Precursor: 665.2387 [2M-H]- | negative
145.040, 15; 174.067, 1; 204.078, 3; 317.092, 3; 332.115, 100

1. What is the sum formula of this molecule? C18H15N5O2
2. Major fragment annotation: 332.115 C18H14N5O2-, 145.040 C8H5N2O-
3. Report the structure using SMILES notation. COc1ccc(-c2nc(CNC(=O)c3ccc(C#N)cc3)n[nH]2)cc1
4. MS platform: Bruker timsTOF Pro 2
5. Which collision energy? stepped 20/40/60 eV
6. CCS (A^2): 262.5
